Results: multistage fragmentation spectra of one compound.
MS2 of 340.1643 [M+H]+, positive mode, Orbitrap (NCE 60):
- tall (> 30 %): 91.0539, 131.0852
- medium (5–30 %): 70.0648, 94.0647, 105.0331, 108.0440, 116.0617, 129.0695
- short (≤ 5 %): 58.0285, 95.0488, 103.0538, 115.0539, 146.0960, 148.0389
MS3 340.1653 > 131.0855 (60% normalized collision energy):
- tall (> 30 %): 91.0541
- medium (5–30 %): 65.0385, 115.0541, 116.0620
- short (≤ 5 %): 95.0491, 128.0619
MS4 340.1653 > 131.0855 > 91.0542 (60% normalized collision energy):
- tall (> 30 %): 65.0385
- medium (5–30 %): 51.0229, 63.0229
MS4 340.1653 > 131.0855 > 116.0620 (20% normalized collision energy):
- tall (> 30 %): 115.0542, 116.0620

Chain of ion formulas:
C19H22N3O3+ -(C9H11N3O3)-> C10H11+ -(C3H4)-> C7H7+
C19H22N3O3+ -(C9H11N3O3)-> C10H11+ -(CH3)-> C9H8+
formula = C19H21N3O3
smiles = NC(=O)COc1ccc(NC(=O)N2CCCC2c2ccccc2)cc1
